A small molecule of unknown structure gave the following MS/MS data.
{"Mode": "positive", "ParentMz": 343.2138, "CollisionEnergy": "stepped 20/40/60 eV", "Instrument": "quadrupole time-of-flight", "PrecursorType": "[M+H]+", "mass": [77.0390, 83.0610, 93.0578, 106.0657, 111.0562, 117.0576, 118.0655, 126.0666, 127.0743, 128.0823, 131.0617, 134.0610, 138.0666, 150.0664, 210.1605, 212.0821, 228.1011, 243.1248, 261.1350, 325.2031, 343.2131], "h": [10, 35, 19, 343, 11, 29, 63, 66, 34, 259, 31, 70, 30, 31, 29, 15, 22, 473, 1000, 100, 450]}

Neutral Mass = 342.2056
Precursor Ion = C19H27N4O2+
Formula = C19H26N4O2
Groups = amide, pyridine, pyrazole
Smiles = Cc1c(NC(=O)CCc2ccncc2)c(=O)n(C2CCCCC2)n1C
